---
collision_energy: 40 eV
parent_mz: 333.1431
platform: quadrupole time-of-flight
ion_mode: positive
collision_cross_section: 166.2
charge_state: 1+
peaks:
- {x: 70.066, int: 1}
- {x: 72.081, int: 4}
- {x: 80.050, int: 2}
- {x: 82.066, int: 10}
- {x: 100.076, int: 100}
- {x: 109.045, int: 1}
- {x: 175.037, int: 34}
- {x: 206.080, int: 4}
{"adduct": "[M+H]+", "formula": "C15H19F3N2O3", "smiles": "CC1OCCNC1C(=O)N(C)Cc1cccc(OC(F)(F)F)c1"}
